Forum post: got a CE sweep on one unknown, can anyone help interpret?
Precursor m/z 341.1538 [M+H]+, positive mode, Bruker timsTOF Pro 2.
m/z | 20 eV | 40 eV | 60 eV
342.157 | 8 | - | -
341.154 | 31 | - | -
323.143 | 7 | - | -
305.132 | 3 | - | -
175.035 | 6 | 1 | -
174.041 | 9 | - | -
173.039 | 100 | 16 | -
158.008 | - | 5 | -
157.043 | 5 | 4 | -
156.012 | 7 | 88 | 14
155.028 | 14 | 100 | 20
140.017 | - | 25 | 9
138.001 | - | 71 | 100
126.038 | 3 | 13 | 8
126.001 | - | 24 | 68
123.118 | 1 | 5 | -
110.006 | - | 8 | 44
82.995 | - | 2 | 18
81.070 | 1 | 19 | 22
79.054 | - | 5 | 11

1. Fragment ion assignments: 156.012 C6H6NO2S+, 155.028 C6H7N2OS+, 140.017 C6H6NOS+, 138.001 C6H4NOS+, 126.001 C5H4NOS+, 110.006 C5H4NS+, 82.995 C4H3S+, 81.070 C6H9+
2. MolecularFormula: C16H24N2O4S
3. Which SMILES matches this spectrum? Cc1sc(CNC(=O)C(O)C2CCCCCCC2)nc1C(=O)O
